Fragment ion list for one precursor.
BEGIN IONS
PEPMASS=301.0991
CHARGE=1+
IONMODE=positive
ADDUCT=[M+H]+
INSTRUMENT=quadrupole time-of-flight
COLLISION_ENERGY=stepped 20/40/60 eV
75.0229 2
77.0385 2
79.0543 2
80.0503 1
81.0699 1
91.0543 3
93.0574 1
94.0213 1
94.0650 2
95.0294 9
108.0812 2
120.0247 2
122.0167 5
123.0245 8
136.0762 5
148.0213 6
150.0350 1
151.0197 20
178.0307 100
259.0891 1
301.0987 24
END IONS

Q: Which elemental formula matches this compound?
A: C16H13FN2O3
Q: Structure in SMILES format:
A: O=C1c2ccc(F)cc2C(=O)N1Cc1noc2c1CCCC2
Q: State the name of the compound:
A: 5-fluoro-2-[(4,5,6,7-tetrahydro-1,2-benzoxazol-3-yl)methyl]-2,3-dihydro-1H-isoindole-1,3-dione
